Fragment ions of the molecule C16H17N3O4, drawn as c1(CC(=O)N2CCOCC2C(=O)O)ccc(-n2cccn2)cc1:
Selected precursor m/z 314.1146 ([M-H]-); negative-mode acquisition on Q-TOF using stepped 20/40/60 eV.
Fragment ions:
130.0513 (999) [C5H8NO3-] 157.0776 (276) [C10H9N2-] 183.0569 (274) [C11H7N2O-] 270.1253 (87) [C15H16N3O2-] 314.1147 (28) [C16H16N3O4-]
CCS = 180.6
